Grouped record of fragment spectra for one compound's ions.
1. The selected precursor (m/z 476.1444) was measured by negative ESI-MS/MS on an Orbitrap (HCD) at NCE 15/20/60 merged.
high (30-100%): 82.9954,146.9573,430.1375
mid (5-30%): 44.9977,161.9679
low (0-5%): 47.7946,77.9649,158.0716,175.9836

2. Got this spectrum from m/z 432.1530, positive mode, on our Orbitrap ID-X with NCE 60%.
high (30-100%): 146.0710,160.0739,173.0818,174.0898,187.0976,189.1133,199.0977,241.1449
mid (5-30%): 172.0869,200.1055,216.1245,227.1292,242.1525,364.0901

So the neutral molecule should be 431.1462 from 476.1444 as [M+HCOO]-; 431.1457 from 432.1530 as [M+H]+.
- What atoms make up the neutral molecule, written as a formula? C20H25N5O2S2
- Annotate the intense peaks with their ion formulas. from the [M+HCOO]- precursor, 430.1375 C20H24N5O2S2-; 146.9573 C4H3O2S2-; 82.9954 C4H3S-
- Any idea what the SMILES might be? O=S(=O)(c1cccs1)N1CCCC2(C1)Nc1cccnc1N=C2NC1CCCC1
